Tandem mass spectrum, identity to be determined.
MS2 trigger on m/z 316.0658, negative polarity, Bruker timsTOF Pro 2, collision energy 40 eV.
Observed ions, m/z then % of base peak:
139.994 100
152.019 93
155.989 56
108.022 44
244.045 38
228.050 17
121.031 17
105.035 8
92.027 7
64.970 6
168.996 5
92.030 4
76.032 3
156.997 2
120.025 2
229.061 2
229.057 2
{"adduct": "[M-H]-", "neutral_mass": "317.0733", "fragments": "155.989 C6H4O3S-, 152.019 C4H7FNO2S-, 108.022 C6H4O2-", "formula": "C13H16FNO5S", "rdbe": "6", "smiles": "CCOc1ccc(S(=O)(=O)N2CCC(F)C2)cc1C(=O)O"}
